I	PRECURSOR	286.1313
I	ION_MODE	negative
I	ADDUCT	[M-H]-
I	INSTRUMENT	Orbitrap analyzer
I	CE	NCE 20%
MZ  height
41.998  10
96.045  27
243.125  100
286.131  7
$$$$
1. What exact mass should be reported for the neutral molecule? 287.1382
2. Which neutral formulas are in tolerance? C14H17N5O2 (+1.2 ppm), C10H22FNO7 (+1.9 ppm), C9H20F3N5S (-2.0 ppm); 9 CHNOPSFCl formulas within 5 ppm
3. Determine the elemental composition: C14H17N5O2
4. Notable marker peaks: 41.998 = cyanate
5. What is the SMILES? CCn1cc(CNc2ncnc3c2CCC3)c(=O)[nH]c1=O
